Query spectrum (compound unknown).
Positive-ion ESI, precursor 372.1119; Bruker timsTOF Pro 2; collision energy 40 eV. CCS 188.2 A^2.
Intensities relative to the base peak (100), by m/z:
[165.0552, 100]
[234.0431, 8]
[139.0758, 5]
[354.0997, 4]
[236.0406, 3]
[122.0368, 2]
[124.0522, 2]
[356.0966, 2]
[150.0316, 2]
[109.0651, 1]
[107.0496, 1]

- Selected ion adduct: [M+H]+
- Mass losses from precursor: H2O (water) to 354.0997
- Formula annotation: C19H18ClN3O3
- Top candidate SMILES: COc1ccc(C(=O)Nc2nn(-c3ccccc3Cl)cc2C)c(OC)c1
